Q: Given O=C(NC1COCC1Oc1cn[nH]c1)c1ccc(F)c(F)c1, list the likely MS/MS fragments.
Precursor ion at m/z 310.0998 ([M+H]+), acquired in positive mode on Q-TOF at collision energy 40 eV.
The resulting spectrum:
MAJOR [30-100%]: [141.016]
MODERATE [5-30%]: [113.021, 210.074]
MINOR [0-5%]: [107.061, 135.056]
